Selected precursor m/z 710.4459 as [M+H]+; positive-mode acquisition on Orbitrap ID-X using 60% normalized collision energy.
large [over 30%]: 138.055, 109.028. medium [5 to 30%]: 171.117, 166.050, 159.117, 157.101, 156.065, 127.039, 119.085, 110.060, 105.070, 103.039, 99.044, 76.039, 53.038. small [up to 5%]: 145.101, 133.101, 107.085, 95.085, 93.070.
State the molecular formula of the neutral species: C38H63NO11
For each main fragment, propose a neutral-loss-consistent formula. 138.055 C7H8NO2+, 109.028 C6H5O2+, 76.039 C2H6NO2+
Which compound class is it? Lipids and lipid-like molecules > Prenol lipids > Triterpenoids
Natural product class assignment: Terpenoids; Triterpenoids; Lanostane, Tirucallane and Euphane triterpenoids
Structure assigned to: Fasciculic acid C
Molecular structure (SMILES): CC(O)(CC(=O)NCC(=O)O)CC(=O)OC1C(O)CC2(C)C3=C(CCC2C1(C)C)C1(C)CCC(C(CO)CCC(O)C(C)(C)O)C1(C)C(O)C3
Organisms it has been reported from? Hypholoma fasciculare
